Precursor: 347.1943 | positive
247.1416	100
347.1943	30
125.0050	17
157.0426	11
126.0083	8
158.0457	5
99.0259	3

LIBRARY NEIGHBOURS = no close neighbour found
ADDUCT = [M+Na]+
FORMULA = C17H28N2O4
FRAGMENTS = 247.1416 C12H20N2NaO2+; 126.0083 C7H3NaO+
NEUTRAL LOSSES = C5H8O2 (a Boc group, as isobutene + CO2) to 247.1416
SMILES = C1CC(C(=O)N2CC3COCC3C2)CN(C(=O)OC(C)(C)C)C1
INSTRUMENT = Orbitrap ID-X
COLLISION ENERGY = 20% (normalized)
